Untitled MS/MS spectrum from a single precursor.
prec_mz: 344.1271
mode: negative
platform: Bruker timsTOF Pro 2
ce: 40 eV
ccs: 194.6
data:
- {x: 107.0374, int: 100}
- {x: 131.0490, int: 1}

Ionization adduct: [M-H]-. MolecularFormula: C17H19N3O5. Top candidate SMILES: Cc1nc(COc2ccc(NC(=O)C3(C(=O)O)CC3(C)C)cc2)no1. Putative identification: 2,2-dimethyl-1-({4-[(5-methyl-1,2,4-oxadiazol-3-yl)methoxy]phenyl}carbamoyl)cyclopropane-1-carboxylic acid.
